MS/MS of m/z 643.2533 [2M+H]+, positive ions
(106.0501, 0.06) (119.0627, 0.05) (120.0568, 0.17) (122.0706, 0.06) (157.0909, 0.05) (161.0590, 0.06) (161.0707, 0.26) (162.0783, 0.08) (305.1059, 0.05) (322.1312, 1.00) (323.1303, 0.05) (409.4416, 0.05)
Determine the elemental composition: C17H15N5O2. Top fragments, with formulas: 322.1312 C17H16N5O2+, 161.0707 C9H9N2O+, 120.0568 C6H6N3+. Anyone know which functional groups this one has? nitrile, pyridine. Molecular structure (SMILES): Cc1[nH]c(=O)c(C#N)c(C)c1CCc1nc(-c2ccccn2)no1. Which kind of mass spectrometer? Bruker timsTOF Pro 2. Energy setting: 60 eV. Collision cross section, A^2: 286.2.
